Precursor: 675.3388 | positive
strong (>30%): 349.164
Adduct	[2M+Na]+
Neutral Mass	326.1743
Formula	C18H22N4O2
Precursor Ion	C36H44N8NaO4+
Instrument	Bruker timsTOF Pro 2
Collision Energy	20/40/60 eV combined
Ccs	259.9
